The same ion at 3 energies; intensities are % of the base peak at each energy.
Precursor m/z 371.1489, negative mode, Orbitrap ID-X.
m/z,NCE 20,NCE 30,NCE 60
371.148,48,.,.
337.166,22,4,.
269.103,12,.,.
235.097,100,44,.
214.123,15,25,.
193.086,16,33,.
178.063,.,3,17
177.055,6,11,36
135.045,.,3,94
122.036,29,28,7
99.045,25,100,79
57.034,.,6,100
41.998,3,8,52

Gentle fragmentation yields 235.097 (C13H15O4-) as the main ion, while stronger fragmentation makes 57.034 (C3H5O-) the main ion.
What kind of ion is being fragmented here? [M-H]-
Note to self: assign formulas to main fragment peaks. 235.097 C13H15O4-, 193.086 C11H13O3-, 178.063 C10H10O3-, 177.055 C10H9O3-, 135.045 C8H7O2-, 99.045 C5H7O2-, 57.034 C3H5O-
Give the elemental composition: C21H24O6
Classification: Linear diarylheptanoids
Structure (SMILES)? COc1cc(CCC(=O)CC(=O)CCc2ccc(O)c(OC)c2)ccc1O
Compound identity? Tetrahydrocurcumin
Documented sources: Curcuma longa
